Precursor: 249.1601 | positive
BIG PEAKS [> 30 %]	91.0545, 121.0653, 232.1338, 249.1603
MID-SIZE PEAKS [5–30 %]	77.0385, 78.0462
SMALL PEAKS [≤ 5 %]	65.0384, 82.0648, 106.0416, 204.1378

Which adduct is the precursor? [M+H]+. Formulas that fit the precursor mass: C14H20N2O2 (+1.4 ppm), C9H21ClN6 (+4.8 ppm), C12H25O3P (-5.3 ppm), C13H25ClO2 (-6.0 ppm); 7 CHNOPSFCl formulas within 10 ppm. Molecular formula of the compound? C14H20N2O2. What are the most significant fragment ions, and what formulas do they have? 232.1338 C14H18NO2+; 121.0653 C8H9O+; 106.0416 C7H6O+; 91.0545 C7H7+; 82.0648 C5H8N+; 78.0462 C6H6+; 77.0385 C6H5+; 65.0384 C5H5+. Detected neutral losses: H3N (ammonia) to 232.1338. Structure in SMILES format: COc1cccc(CN2CCC(C(N)=O)CC2)c1. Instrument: Bruker timsTOF Pro 2. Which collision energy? 20/40/60 eV combined. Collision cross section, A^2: 157.6.
